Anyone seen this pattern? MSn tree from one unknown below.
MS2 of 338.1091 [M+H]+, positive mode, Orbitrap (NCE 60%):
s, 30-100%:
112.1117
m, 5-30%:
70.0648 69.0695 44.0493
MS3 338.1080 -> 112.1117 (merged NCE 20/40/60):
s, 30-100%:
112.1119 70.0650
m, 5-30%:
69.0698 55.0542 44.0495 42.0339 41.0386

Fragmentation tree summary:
C16H21ClN3OS+ -(C9H7ClN2OS)-> C7H14N+
{"formula": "C16H20ClN3OS", "smiles": "c1(CSc2nnc(CN3CCC(C)CC3)o2)ccc(Cl)cc1"}
